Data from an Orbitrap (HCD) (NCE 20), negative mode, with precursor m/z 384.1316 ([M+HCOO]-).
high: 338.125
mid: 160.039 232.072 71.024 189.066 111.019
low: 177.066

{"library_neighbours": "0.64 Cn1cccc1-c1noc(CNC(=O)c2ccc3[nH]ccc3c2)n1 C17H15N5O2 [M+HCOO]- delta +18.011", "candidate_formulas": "C16H25Cl2F2N (+0.5 ppm), C17H17N5O3 (+0.8 ppm), C13H21F3N3O2P (+3.1 ppm), C12H17F4N5O2 (+4.6 ppm), C16H22ClN3O3 (-4.6 ppm); 24 CHNOPSFCl formulas within 5 ppm", "formula": "C17H17N5O3", "precursor_ion": "C18H18N5O5-", "fragments": "338.125 C17H16N5O3-; 71.024 C2H3N2O-", "groups": "amide, benzene ring", "smiles": "Cn1cccc1-c1noc(CNC(=O)CNC(=O)c2ccccc2)n1"}
